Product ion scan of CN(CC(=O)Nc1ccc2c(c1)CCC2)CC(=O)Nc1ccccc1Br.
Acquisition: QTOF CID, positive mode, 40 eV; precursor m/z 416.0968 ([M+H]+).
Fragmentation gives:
MAJOR, >30% at m/z 146.0972, 183.9763.
MODERATE, 5-30% at m/z 217.1340, 255.0116.
Collision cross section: 194.2
